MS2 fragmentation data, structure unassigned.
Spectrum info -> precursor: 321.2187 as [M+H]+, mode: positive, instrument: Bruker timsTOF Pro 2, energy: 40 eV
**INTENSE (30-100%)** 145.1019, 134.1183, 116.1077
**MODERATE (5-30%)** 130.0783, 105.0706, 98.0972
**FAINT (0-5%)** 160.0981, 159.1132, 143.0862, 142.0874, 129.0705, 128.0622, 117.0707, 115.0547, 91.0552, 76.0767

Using [M+H]+, the arithmetic 321.2187 - 1.0073 gives 320.2114 Da for M.
With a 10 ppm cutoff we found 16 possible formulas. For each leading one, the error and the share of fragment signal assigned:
C16H25FN6 -3.3 ppm, 60%
C18H28N2O3 +4.5 ppm, 96%
C12H29N6O2P +7.7 ppm, 45%
C23H28O -8.1 ppm, 52%
C11H25FN8O2 +9.3 ppm, 48%
Only C18H28N2O3 explains m/z 116.1077, assigning it to C6H14NO+; C16H25FN6 does not.
Since C18H28N2O3 explains more fragment intensity than any rival, it was chosen (+4.5 ppm, RDBE 6).
Taking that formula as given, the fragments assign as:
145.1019 C11H13+, loss of C7H16N2O3
134.1183 C6H16NO2+, loss of C12H13NO
116.1077 C6H14NO+, loss of C12H15NO2
105.0706 C8H9+, loss of C10H20N2O3
98.0972 C6H12N+, loss of C12H17NO3
Substructure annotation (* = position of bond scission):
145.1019 *C1CCCc2ccc(C)cc21
134.1183 *N(CC(C)O)C(C)CO
105.0706 *Cc1ccc(C)cc1*
The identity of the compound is Cc1ccc2c(c1)C(NC(=O)N(CC(C)O)C(C)CO)CCC2, formula C18H28N2O3.
